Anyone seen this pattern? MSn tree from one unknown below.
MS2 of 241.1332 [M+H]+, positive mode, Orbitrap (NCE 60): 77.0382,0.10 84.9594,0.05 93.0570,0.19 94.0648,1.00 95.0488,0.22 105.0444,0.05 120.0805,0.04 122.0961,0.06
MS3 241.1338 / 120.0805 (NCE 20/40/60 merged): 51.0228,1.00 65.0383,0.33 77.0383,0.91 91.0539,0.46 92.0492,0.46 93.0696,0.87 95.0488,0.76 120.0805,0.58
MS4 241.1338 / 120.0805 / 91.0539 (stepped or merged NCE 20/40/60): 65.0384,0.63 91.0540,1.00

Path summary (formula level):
C15H17N2O+, minus C7H7NO gives C8H10N+, minus CH3N gives C7H7+
Composition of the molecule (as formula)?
C15H16N2O
State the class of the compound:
Benzene and substituted derivatives / N-phenylureas
Predicted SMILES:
CCc1ccc(NC(=O)Nc2ccccc2)cc1
Exam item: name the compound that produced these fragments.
INH14
